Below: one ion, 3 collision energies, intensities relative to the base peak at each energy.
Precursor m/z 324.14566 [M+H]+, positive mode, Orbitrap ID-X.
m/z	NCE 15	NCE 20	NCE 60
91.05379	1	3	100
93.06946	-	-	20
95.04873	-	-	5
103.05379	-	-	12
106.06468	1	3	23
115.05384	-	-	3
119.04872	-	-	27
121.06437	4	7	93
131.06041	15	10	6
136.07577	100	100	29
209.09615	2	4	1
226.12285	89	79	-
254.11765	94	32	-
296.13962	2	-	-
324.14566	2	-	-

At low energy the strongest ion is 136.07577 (C8H10NO+), but at high energy 91.05379 (C7H7+) outgrows it.
Label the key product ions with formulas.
254.11765 C16H16NO2+, 226.12285 C15H16NO+, 136.07577 C8H10NO+, 121.06437 C8H9O+, 119.04872 C8H7O+, 106.06468 C7H8N+, 103.05379 C8H7+, 93.06946 C7H9+
What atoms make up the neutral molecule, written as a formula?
C17H17N5O2
Classification:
Benzenoids > Benzene and substituted derivatives > Phenylacetamides
Report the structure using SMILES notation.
O=C(NCCc1ccc(O)cc1)C(c1ccccc1)n1cnnn1
